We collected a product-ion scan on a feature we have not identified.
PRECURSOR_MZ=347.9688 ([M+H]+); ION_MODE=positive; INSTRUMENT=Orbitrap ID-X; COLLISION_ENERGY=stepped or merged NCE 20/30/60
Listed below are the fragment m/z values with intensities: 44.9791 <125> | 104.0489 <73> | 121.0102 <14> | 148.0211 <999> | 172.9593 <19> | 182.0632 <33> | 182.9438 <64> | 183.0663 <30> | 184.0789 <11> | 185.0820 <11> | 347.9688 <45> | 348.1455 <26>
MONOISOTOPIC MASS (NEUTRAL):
346.9616
Parent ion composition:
C15H11BrNO2S+
Determine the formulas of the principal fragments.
182.9438 C7H4BrO+, 148.0211 C8H6NS+
Formula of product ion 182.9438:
C7H4BrO+
Precursor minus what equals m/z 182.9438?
C8H7NOS
Best-fit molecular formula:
C15H10BrNO2S
Rings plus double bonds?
11
Q: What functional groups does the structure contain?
ester; benzene ring; thiazole; aryl bromide
Enter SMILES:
O=C(OCc1nc2ccccc2s1)c1cccc(Br)c1
